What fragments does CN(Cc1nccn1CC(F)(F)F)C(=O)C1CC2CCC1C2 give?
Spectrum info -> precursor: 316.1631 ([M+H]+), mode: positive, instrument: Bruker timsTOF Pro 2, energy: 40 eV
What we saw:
(93.0704, 26) (95.0860, 948) (123.0811, 23) (151.0483, 1000) (163.0486, 995) (194.0906, 254)
